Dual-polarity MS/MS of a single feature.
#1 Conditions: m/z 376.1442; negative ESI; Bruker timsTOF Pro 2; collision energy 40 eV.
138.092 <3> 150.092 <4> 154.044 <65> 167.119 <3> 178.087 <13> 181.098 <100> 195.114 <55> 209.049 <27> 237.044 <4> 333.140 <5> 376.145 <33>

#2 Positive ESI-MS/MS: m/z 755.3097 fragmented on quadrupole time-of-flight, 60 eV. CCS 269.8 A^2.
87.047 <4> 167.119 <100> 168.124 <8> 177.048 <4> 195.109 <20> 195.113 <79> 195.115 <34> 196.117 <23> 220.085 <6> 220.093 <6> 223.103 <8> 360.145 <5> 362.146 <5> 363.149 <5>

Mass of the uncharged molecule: 377.1515 from 376.1442 as [M-H]-; 377.1512 from 755.3097 as [2M+H]+.
FORMULA: C19H24ClN3O3
FRAGMENTS: from the [M-H]- precursor, 209.049 C10H10ClN2O-, 195.114 C10H15N2O2-, 181.098 C9H13N2O2-, 178.087 C10H12NO2-, 154.044 C8H9ClN-
SMILES: Cc1cc(C)c(NC(=O)CN2C(=O)NC3(CCC(C)CC3)C2=O)c(Cl)c1
